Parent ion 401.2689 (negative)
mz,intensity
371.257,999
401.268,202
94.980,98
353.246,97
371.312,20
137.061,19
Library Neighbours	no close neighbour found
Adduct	[M-H]-
Formula	C25H38O4
Neutral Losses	CH2O (formaldehyde) to 371.257
Smiles	CC1=CCC2(C)C(=O)C(O)=C(C(C)CO)C2CC=C(C)C(O)CCC(C)=CCC1
Name	Terpestacin
Instrument	Orbitrap ID-X
Collision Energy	NCE 20
